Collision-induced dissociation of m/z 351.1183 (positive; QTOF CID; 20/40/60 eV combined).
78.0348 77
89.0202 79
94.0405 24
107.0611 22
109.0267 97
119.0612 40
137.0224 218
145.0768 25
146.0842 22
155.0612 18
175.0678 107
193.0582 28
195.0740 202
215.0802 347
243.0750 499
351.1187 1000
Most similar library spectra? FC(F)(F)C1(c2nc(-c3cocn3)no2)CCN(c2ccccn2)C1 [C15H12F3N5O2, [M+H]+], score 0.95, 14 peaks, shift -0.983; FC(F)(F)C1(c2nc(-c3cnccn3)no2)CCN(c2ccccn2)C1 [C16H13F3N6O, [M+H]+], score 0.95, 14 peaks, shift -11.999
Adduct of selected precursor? [M+H]+
So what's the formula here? C15H13F3N6O
Structure, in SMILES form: FC(F)(F)C1(c2nc(-c3ncc[nH]3)no2)CCN(c2ccccn2)C1
What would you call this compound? 2-{3-[3-(1H-imidazol-2-yl)-1,2,4-oxadiazol-5-yl]-3-(trifluoromethyl)pyrrolidin-1-yl}pyridine
